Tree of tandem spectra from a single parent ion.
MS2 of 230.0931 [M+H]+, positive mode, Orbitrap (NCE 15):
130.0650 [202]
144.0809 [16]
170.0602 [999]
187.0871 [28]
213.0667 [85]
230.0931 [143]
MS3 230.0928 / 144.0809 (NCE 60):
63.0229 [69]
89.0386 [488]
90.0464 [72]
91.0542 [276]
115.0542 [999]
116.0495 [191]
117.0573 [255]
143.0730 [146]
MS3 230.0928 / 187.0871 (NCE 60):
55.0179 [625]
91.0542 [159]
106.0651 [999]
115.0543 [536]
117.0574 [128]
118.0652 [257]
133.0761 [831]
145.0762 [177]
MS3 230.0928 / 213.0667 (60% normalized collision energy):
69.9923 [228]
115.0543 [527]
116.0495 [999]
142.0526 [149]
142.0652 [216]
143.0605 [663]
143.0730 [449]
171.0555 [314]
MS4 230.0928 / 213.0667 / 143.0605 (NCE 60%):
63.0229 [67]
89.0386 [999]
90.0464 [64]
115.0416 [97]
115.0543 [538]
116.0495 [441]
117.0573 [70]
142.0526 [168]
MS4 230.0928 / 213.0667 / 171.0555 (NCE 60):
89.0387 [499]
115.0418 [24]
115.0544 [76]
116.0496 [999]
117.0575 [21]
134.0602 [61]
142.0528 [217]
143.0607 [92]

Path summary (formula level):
C12H12N3O2+, minus C2H2N2O2 gives C10H10N+
C12H12N3O2+, minus CHNO gives C11H11N2O+
C12H12N3O2+, minus H3N gives C12H9N2O2+, minus C2H2O gives C10H7N2O+
FORMULA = C12H11N3O2
SMILES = NC1=NC(=O)C(Cc2c[nH]c3ccccc23)O1
NAME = (5R)-2-imino-5-(1H-indol-3-ylmethyl)-5H-1,3-oxazol-4-ol
REPORTED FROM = Streptomyces griseus
